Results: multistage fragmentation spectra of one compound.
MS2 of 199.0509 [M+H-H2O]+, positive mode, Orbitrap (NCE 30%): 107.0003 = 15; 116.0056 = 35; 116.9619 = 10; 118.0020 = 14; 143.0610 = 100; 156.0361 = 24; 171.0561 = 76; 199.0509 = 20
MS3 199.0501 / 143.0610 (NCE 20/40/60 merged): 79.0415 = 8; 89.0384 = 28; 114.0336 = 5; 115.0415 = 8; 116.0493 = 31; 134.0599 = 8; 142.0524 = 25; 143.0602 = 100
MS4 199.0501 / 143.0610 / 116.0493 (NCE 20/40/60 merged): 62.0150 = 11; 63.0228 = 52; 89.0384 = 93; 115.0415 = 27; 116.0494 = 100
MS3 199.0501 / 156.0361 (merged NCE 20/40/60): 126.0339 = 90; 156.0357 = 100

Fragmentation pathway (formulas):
C11H7N2O2+, minus C2O2 gives C9H7N2+, minus CHN gives C8H6N+
Molecular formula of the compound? C11H8N2O3. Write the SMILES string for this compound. O=C(O)c1ccc(-c2cccnc2)[nH]c1=O.
